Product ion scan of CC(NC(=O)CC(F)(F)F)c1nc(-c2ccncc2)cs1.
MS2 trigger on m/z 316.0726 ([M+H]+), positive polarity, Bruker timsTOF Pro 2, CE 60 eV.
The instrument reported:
Product m/z = 104.0502,119.0611,131.0610,136.0224,163.0334,189.0485,190.0444,204.0594
Int. = 100,39,18,60,59,90,68,9
